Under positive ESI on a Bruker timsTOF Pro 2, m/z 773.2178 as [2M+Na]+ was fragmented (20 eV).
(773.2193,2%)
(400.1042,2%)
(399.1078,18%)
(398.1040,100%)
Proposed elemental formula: C19H21NO5S. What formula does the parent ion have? C38H42N2NaO10S2+. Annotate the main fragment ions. 398.1040 C19H21NNaO5S+.
